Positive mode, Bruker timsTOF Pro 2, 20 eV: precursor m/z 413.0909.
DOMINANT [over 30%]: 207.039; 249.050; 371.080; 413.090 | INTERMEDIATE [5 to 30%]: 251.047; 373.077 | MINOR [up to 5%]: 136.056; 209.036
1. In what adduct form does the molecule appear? [M+H]+
2. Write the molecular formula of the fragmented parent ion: C20H18FN4OS2+
3. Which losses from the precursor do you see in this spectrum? C2H2O (ketene) to 371.080
4. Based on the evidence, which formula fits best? C20H17FN4OS2
5. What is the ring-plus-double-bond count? 14
6. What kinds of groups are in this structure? amide, nitrile, thioether, benzene ring, pyridine, thiazole, aryl fluoride
7. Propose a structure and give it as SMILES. CC(=O)N(c1nc(CSc2nc(C)cc(C)c2C#N)cs1)c1ccccc1F
